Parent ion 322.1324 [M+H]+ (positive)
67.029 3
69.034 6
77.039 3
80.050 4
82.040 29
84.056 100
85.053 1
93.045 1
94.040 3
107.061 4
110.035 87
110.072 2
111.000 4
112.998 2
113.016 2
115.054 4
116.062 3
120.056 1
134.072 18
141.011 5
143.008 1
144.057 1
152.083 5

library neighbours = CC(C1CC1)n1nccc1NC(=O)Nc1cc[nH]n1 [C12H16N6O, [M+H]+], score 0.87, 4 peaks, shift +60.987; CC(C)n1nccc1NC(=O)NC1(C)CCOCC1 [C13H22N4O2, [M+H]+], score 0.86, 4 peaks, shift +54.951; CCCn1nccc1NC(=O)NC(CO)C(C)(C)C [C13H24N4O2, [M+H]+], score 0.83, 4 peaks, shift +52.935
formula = C16H20ClN3O2
precursor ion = C16H21ClN3O2+
fragments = 134.072 C7H8N3+, 110.035 C4H4N3O+, 84.056 C3H6N3+, 82.040 C3H4N3+, 69.034 C4H5O+
groups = amide; benzene ring; pyrazole; aryl chloride
smiles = CC(C)n1nccc1NC(=O)CCCOc1ccc(Cl)cc1
instrument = Bruker timsTOF Pro 2
collision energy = 60 eV
ccs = 173.6
